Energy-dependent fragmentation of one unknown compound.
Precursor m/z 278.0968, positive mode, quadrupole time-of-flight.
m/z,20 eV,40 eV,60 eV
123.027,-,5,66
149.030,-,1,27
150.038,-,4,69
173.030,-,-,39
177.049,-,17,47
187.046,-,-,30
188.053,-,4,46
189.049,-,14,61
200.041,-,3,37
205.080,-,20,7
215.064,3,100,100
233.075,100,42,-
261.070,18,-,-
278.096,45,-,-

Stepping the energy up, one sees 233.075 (C12H13N2OS+) lose its lead to 215.064 (C12H11N2S+).
Determine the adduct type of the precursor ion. [M+H]+. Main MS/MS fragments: 261.070 C13H13N2O2S+, 233.075 C12H13N2OS+, 215.064 C12H11N2S+, 205.080 C11H13N2S+, 200.041 C11H8N2S+, 189.049 C10H9N2S+, 188.053 C11H10NS+, 187.046 C11H9NS+. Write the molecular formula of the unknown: C13H15N3O2S. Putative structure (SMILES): Cc1cccc2nc(N3CC(O)CC3C(N)=O)sc12.
